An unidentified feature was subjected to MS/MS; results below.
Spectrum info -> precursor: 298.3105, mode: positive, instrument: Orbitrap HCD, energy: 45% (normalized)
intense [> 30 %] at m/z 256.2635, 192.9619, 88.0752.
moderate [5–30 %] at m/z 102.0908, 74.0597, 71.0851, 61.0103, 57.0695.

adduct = [M+H]+
formula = C19H39NO
class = Fatty Acyls
name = Palmitoylisopropylamide
smiles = CCCCCCCCCCCCCCCC(=O)NC(C)C
